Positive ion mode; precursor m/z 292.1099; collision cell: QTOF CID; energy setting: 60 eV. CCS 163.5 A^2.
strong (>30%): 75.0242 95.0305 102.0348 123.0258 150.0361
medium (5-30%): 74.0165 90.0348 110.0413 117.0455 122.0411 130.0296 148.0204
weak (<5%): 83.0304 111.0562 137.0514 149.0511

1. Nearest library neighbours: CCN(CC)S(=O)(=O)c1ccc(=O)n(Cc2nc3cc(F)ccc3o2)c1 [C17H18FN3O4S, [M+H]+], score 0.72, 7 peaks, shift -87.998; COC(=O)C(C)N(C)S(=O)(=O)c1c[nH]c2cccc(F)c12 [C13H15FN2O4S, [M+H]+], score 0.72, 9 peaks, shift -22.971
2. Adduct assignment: [M+H]+
3. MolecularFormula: C14H14FN3O3
4. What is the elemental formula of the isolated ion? C14H15FN3O3+
5. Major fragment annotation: 150.0361 C8H5FNO+; 123.0258 C7H4FO+; 95.0305 C6H4F+
6. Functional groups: ester, methoxy, aniline nitrogen, benzene ring, aryl fluoride
7. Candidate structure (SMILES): COC(=O)c1c(F)cccc1NCc1nnc(C2CC2)o1
8. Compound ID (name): methyl 2-{[(5-cyclopropyl-1,3,4-oxadiazol-2-yl)methyl]amino}-6-fluorobenzoate
